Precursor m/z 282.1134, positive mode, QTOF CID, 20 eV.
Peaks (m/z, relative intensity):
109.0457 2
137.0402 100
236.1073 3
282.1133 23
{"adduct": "[M+H]+", "precursor_ion": "C14H17FNO4+", "diagnostic_ions": "109.0457 = fluorobenzyl", "formula": "C14H16FNO4", "smiles": "COC1(C(=O)O)CCN(C(=O)c2cccc(F)c2C)C1", "name": "1-(3-fluoro-2-methylbenzoyl)-3-methoxypyrrolidine-3-carboxylic acid"}
